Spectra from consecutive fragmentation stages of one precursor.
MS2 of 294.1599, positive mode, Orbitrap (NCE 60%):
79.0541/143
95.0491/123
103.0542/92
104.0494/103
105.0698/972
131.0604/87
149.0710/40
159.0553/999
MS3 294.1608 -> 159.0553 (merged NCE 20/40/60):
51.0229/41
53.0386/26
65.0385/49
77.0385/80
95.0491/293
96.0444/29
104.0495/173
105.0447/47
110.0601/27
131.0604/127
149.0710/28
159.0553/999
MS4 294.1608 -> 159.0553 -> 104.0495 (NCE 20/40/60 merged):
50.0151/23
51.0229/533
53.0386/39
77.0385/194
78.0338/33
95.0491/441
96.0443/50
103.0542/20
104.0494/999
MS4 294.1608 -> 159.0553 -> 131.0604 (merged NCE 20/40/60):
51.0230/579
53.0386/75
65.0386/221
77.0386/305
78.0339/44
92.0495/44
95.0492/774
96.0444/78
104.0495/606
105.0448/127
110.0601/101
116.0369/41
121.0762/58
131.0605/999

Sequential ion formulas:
C18H20N3O+ -(C9H13N)-> C9H7N2O+ -(C2HNO)-> C7H6N+
C18H20N3O+ -(C9H13N)-> C9H7N2O+ -(CO)-> C8H7N2+
{"adduct": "[M+H]+", "formula": "C18H19N3O", "smiles": "Cc1cccc(CN(C)C(=O)c2cnn3ccc(C)cc23)c1"}
